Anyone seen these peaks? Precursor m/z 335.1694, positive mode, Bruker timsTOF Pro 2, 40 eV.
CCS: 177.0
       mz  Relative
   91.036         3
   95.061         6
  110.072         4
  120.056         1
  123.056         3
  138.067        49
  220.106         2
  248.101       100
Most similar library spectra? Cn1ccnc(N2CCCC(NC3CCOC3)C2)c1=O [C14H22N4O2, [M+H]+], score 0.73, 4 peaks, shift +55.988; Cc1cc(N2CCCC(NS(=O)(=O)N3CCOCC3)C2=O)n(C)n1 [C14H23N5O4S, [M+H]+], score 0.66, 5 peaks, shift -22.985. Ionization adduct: [M+H]+. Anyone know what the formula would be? C14H21F3N4O2. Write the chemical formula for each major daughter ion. 248.101 C10H13F3N3O+; 138.067 C6H8N3O+; 123.056 C6H7N2O+; 110.072 C5H8N3+; 95.061 C5H7N2+; 91.036 C4H5F2+. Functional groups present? amide, alcohol, tertiary amine, pyrrolidine, pyrazole, trifluoromethyl. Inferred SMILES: Cn1cc(CN2CCC(O)C2)c(C(=O)NC(C)(C)C(F)(F)F)n1.
